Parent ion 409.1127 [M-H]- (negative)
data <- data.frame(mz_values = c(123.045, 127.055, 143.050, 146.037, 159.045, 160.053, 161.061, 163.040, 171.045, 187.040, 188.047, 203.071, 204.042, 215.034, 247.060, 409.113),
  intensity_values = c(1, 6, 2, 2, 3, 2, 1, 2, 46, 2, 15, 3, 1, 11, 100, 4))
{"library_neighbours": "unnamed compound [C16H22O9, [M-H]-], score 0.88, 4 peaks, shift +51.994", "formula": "C19H22O10", "np_class": "Polyketides > Cyclic polyketides", "smiles": "COc1cc(-c2c(C)cc(O)cc2OC2OC(CO)C(O)C(O)C2O)oc(=O)c1", "name": "Aloenin", "main_family": "Asphodelaceae", "instrument": "Orbitrap ID-X", "collision_energy": "stepped or merged NCE 15/20/60"}
